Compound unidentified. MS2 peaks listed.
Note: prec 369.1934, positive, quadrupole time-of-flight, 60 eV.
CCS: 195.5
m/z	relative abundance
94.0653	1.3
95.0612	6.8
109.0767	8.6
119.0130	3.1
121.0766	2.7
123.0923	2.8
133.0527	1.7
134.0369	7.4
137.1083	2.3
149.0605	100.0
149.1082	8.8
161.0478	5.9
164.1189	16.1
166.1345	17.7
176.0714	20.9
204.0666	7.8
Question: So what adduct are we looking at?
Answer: [M+H]+
Question: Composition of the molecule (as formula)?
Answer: C20H24N4O3
Question: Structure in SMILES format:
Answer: COc1cc2cc(C(=O)N3CCC(c4cc(C)n[nH]4)CC3)[nH]c2cc1OC
